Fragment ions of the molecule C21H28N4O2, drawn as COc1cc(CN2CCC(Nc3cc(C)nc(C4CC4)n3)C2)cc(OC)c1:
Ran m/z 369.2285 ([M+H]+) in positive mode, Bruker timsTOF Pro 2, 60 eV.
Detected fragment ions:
m/z 77.039 intensidad 28 (C6H5+)
m/z 91.055 intensidad 45 (C7H7+)
m/z 108.058 intensidad 10 (C5H6N3+)
m/z 121.065 intensidad 38 (C8H9O+)
m/z 135.092 intensidad 17 (C8H11N2+)
m/z 150.103 intensidad 20 (C8H12N3+)
m/z 151.076 intensidad 100 (C9H11O2+)
m/z 176.119 intensidad 22 (C10H14N3+)
